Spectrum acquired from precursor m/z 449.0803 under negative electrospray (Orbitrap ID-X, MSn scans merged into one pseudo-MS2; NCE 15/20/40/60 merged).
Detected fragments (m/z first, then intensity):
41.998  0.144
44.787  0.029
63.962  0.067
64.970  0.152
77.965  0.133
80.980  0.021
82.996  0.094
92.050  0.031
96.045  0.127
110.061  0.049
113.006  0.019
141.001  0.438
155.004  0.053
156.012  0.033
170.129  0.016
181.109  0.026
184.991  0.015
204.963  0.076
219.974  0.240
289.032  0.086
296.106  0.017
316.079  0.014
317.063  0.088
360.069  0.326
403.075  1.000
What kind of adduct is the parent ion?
[M+HCOO]-
Molecular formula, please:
C14H20N4O6S2
Structure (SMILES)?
C1CN(S(=O)(=O)c2cc(C(=O)OC)cs2)CCN1C(C)C(=O)NC(N)=O
